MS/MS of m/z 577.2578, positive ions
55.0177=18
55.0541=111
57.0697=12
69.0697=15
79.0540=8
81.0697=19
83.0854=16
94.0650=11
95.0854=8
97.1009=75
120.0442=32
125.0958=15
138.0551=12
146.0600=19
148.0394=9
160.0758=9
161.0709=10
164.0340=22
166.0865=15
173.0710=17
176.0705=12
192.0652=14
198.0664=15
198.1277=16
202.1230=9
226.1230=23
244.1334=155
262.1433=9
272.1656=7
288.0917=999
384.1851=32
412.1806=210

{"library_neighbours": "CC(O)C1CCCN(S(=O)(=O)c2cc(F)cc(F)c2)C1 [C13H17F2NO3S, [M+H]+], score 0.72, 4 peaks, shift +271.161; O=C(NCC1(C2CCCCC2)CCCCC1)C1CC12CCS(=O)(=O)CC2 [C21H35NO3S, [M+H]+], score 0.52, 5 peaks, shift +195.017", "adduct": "[M+H]+", "neutral_mass": "576.2519", "candidate_formulas": "C30H36N6O4S (-2.3 ppm), C26H38F6O7 (-2.9 ppm), C41H36OS (+3.2 ppm), C19H41ClF4N6O5S (+3.7 ppm), C27H43ClFN2O6P (-4.5 ppm); 247 CHNOPSFCl formulas within 5 ppm", "formula": "C30H36N6O4S", "precursor_ion": "C30H37N6O4S+", "smiles": "CCOC(=O)c1cccc(NC(=O)CCCCCCCSc2nnc(Cc3nn(C)c(=O)c4ccccc34)n2C)c1", "name": "IL-15-IN-1", "instrument": "Orbitrap ID-X", "collision_energy": "NCE 45"}
